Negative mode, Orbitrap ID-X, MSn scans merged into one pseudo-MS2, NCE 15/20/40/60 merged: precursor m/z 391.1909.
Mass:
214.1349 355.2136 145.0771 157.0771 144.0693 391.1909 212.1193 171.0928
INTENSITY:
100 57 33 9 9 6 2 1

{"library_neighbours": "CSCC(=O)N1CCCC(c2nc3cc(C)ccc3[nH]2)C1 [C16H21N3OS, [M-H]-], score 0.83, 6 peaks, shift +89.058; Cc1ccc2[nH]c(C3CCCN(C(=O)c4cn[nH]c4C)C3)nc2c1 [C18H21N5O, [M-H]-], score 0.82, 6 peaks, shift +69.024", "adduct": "[M+Cl]-", "formula": "C20H28N4O2", "fragments": "355.2136 C20H27N4O2-, 214.1349 C13H16N3-, 157.0771 C10H9N2-, 145.0771 C9H9N2-, 144.0693 C9H8N2-", "groups": "amide; benzene ring; piperidine; imidazole", "smiles": "c1c(C)ccc2nc(C3CCCN(C(=O)CCCC(=O)NCC)C3)[nH]c12", "name": "N-ethyl-5-[3-(5-methyl-1H-1,3-benzodiazol-2-yl)piperidin-1-yl]-5-oxopentanamide"}
